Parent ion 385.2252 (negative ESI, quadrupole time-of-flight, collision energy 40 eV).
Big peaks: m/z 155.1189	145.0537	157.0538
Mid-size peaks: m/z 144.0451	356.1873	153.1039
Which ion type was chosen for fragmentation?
[M-H]-
Give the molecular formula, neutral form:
C21H30N4O3
For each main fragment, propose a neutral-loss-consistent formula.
356.1873 C19H24N4O3-; 155.1189 C8H15N2O-; 153.1039 C8H13N2O-; 144.0451 C9H6NO-
Any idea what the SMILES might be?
CCOc1cccc2[nH]cc(CCNC(=O)N3CCCC(CNC(C)=O)C3)c12
